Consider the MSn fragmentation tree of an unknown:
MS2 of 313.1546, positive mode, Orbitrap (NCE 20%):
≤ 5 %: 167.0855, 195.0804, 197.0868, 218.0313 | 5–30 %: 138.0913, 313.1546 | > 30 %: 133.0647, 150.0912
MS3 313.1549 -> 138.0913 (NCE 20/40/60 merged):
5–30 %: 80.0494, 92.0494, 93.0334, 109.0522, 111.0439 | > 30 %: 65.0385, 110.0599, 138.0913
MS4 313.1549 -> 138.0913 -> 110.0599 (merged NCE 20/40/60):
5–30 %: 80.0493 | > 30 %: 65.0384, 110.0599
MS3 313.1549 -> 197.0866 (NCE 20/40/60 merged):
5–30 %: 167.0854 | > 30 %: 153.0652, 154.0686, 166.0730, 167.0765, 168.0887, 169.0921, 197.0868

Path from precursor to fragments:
C18H21N2O3+ -(C10H9NO2)-> C8H12NO+ -(C2H4)-> C6H8NO+
adduct: [M+H-H2O]+
formula: C18H22N2O4
smiles: CCOc1ccc(NC(=O)NCC2(O)CCCc3occc32)cc1
